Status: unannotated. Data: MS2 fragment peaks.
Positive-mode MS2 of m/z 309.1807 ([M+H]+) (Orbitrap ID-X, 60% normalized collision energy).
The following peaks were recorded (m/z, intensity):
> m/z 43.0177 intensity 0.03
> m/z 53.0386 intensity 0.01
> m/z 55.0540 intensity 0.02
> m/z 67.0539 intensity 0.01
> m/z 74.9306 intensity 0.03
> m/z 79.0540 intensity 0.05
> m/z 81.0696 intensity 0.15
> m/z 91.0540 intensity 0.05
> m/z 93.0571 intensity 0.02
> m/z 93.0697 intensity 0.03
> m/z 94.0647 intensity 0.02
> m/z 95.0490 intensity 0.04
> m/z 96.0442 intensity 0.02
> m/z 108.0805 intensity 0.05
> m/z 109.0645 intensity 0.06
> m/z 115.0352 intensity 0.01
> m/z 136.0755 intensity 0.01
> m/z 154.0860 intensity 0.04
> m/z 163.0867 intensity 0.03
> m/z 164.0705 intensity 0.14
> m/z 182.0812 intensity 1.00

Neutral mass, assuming [M+H]+: 309.1807 - 1.0073 = 308.1734 Da.
Accurate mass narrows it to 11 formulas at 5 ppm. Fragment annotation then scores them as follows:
C14H26F2N2OS +0.1 ppm, 84%
C16H24N2O4 -0.6 ppm, 98%
C9H24N8O2S -2.8 ppm, 85%
On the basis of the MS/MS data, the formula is C16H24N2O4 (-0.6 ppm; 6 rings and double bonds).
How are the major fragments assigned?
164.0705 C9H10NO2+, loss of C7H15NO2
154.0860 C8H12NO2+, loss of C8H13NO2
109.0645 C7H9O+, loss of C9H16N2O3
108.0805 C7H10N+, loss of C9H15NO4
95.0490 C6H7O+, loss of C10H18N2O3
93.0697 C7H9+, loss of C9H16N2O4
91.0540 C7H7+, loss of C9H18N2O4
81.0696 C6H9+, loss of C10H16N2O4
79.0540 C6H7+, loss of C10H18N2O4
Fragment-to-structure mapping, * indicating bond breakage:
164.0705 *C(=O)c1cc(C)c(CC)[nH]c1=O
154.0860 *CCC1(NC(*)=O)CCOCC1
109.0645 *CCC1(*)CCOCC1
95.0490 *CC1(*)CCOCC1
Everything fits CCc1[nH]c(=O)c(C(=O)NC2(CCO)CCOCC2)cc1C, a C16H24N2O4 molecule.
